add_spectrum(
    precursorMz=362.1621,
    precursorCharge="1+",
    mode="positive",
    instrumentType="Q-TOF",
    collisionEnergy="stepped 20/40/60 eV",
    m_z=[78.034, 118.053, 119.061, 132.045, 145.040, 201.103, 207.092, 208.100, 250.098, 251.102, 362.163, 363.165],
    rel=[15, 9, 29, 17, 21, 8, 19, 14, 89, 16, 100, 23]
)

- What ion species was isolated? [M+H]+
- Elemental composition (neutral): C20H19N5O2
- Fragment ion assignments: 250.098 C15H12N3O+, 145.040 C8H5N2O+, 119.061 C7H7N2+
- Interpret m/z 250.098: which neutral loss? C5H8N2O
- Detected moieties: amide, benzene ring, pyridine, imidazole
- Structure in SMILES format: CCCc1nc(C(NC(=O)c2cnc3ccccn23)c2ccccc2)no1
- Name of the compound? N-[phenyl(5-propyl-1,2,4-oxadiazol-3-yl)methyl]imidazo[1,2-a]pyridine-3-carboxamide
